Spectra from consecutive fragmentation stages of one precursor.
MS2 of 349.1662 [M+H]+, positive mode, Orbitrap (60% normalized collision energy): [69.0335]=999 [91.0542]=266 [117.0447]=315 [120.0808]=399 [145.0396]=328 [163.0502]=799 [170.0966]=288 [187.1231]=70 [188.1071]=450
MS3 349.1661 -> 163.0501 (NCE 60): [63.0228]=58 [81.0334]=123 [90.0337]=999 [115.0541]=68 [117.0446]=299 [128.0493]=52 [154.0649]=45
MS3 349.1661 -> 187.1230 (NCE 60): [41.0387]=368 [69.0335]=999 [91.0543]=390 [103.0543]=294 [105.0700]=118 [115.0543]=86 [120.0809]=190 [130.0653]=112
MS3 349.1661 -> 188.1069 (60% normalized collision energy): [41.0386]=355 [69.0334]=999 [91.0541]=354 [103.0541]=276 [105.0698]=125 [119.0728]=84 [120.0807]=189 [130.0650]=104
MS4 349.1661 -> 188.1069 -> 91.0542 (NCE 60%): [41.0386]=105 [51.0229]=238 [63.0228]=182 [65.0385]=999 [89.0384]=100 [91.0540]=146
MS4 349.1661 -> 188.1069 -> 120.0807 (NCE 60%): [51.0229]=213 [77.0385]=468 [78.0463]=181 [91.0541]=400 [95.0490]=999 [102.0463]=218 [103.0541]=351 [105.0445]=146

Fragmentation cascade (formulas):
C20H21N4O2+ -(C8H6N2O2)-> C12H15N2+
C20H21N4O2+ -(C8H7N3O)-> C12H14NO+ -(C5H7NO)-> C7H7+
C20H21N4O2+ -(C8H7N3O)-> C12H14NO+ -(C4H4O)-> C8H10N+
- Top-ranked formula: C20H20N4O2
- Any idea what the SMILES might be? c1cccc(C(CN2CCCC2=O)NC(=O)c2cccc3cn[nH]c23)c1
